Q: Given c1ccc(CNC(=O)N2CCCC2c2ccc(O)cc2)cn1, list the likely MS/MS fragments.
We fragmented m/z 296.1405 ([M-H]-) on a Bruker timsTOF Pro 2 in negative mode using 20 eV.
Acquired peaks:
mz	Intensity	Annotation
162.093	999	C10H12NO-
150.068	148	C7H8N3O-
145.067	123	C10H9O-
296.140	97	C17H18N3O2-
93.035	76	C6H5O-
Collision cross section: 171.1
